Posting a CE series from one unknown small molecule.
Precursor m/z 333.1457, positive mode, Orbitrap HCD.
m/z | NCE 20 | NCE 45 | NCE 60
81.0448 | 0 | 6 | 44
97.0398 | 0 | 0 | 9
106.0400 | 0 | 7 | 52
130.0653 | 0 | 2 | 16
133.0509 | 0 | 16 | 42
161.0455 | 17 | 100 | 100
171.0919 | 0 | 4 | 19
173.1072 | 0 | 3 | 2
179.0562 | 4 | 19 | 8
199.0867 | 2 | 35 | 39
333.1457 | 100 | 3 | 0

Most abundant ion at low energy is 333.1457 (C18H17N6O+); at high energy it is 161.0455 (C7H5N4O+).
Which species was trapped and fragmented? [M+H]+. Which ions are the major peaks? 199.0867 C12H11N2O+, 171.0919 C11H11N2+, 161.0455 C7H5N4O+, 133.0509 C6H5N4+, 81.0448 C4H5N2+. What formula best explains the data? C18H16N6O. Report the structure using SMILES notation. Cc1cc(C)n(-c2ccc(C(=O)Nc3cn4cccnc4n3)cc2)n1.
